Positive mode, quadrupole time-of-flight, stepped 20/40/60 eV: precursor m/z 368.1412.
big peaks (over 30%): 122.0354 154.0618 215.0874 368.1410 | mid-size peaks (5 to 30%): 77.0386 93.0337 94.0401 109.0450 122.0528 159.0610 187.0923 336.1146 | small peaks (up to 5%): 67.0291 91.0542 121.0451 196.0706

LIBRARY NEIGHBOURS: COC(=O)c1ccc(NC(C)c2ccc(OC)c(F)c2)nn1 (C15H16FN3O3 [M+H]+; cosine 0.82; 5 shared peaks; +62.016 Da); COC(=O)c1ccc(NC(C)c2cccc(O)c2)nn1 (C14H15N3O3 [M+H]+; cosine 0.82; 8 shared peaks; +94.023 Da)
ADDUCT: [M+H]+
CANDIDATE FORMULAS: C20H18FN3O3 (+1.9 ppm), C15H27ClFN3S2 (+5.5 ppm), C13H15F2N9O2 (+6.1 ppm), C16H24ClF2NO4 (-6.2 ppm), C13H25ClF3NO5 (-9.3 ppm); 91 CHNOPSFCl formulas within 10 ppm
FORMULA: C20H18FN3O3
PRECURSOR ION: C20H19FN3O3+
FRAGMENTS: 336.1146 C19H15FN3O2+, 215.0874 C14H12FO+, 159.0610 C11H8F+, 122.0528 C8H7F+, 122.0354 C5H4N3O+, 94.0401 C4H4N3+, 93.0337 C6H5O+, 77.0386 C6H5+
DIAGNOSTIC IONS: 109.0450 = fluorobenzyl, 91.0542 = benzyl/tropylium, 77.0386 = phenyl
RDBE: 13
SMILES: COC(=O)c1ccc(NC(C)c2ccc(Oc3ccccc3)c(F)c2)nn1
